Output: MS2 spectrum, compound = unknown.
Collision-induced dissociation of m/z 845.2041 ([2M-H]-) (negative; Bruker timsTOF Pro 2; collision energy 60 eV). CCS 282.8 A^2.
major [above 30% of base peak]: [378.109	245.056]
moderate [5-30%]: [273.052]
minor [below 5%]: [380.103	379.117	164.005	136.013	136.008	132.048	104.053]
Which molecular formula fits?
C22H18FN3O3S
Q: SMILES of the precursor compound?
Cc1nn(Cc2ccc(F)cc2)c2sc(C(=O)NC(C(=O)O)c3ccccc3)cc12
